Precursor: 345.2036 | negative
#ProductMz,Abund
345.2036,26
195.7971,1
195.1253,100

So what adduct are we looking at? [M-H]-
What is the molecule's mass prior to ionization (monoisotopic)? 346.2117
Proposed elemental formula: C17H26N6O2
Any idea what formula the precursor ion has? C17H25N6O2-
How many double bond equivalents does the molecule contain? 8
functional_groups: amide; pyrazole
Suggested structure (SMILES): Cc1n[nH]c(C2CCOC2CN(C)C(=O)Cc2c(C)nn(C)c2C)n1
Instrument: Bruker timsTOF Pro 2
CE: 20 eV
Collision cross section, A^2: 191.8
